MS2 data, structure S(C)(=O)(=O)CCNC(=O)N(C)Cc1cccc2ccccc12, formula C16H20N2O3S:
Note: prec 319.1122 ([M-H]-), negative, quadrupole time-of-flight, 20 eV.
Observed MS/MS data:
77.9782 5 CH2O2S-
78.9863 22 CH3O2S-
93.0017 100 C2H5O2S-
213.1036 20 C13H13N2O-
319.1131 44 C16H19N2O3S-
